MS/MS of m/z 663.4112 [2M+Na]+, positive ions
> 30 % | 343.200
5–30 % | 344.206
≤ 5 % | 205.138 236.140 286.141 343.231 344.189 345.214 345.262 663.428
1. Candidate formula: C18H28N2O3
2. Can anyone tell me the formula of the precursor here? C36H56N4NaO6+
3. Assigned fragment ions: 343.200 C18H28N2NaO3+
4. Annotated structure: COC1CC(CN(C)C(=O)CCOc2cccc(C)c2)N(C)C1
5. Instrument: Bruker timsTOF Pro 2
6. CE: stepped 20/40/60 eV
7. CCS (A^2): 244.2
